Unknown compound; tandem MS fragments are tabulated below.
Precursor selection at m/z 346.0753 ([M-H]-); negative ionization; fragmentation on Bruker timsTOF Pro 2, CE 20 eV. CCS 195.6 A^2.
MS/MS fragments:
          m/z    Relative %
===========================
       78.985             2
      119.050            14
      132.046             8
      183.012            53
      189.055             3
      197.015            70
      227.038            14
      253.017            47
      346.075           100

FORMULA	C17H17NO5S
SMILES	c1(CS(=O)(=O)CC(=O)Nc2ccccc2)cccc2c1OCCO2
